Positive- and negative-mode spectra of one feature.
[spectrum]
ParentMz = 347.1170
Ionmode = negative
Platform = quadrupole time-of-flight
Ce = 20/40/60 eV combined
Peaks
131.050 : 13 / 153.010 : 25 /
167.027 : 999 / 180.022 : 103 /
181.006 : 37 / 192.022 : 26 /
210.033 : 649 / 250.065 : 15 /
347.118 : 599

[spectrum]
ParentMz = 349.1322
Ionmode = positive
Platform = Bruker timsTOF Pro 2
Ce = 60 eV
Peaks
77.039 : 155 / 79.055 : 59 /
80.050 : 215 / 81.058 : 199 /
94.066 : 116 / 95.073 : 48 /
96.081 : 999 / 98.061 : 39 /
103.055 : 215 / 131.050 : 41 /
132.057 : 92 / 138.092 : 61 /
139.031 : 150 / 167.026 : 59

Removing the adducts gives 348.1243 from 347.1170 as [M-H]-, 348.1249 from 349.1322 as [M+H]+.
1. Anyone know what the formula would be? C18H21ClN2O3
2. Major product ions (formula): from the [M+H]+ precursor, 103.055 C8H7+, 96.081 C6H10N+, 81.058 C5H7N+, 80.050 C5H6N+, 77.039 C6H5+
3. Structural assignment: Cc1noc(C)c1C(C)(C)NC(=O)C1COc2ccc(Cl)cc2C1
4. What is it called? 6-chloro-N-[2-(3,5-dimethyl-1,2-oxazol-4-yl)propan-2-yl]-3,4-dihydro-2H-1-benzopyran-3-carboxamide
